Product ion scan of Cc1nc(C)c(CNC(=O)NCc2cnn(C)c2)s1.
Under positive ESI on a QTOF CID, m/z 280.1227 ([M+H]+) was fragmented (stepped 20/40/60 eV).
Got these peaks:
m/z:85.0114 rel:4; m/z:95.0610 rel:13 ion:C5H7N2+; m/z:112.0874 rel:2 ion:C5H10N3+;
m/z:114.0378 rel:9 ion:C5H8NS+; m/z:126.0378 rel:25 ion:C6H8NS+; m/z:127.0455 rel:35 ion:C6H9NS+;
m/z:138.0666 rel:4 ion:C6H8N3O+; m/z:169.0436 rel:100 ion:C7H9N2OS+; m/z:280.1236 rel:50 ion:C12H18N5OS+
